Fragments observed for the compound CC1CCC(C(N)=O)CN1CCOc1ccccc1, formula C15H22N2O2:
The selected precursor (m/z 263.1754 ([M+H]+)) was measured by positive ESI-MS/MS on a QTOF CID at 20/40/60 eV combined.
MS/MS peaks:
**+++ (30-100%)** 263.1762 [C15H23N2O2+]
**++ (5-30%)** 77.0388 [C6H5+], 110.0968 [C7H12N+], 121.0652 [C8H9O+], 169.1338 [C9H17N2O+], 178.1230 [C11H16NO+], 218.1543 [C14H20NO+], 246.1495 [C15H20NO2+]
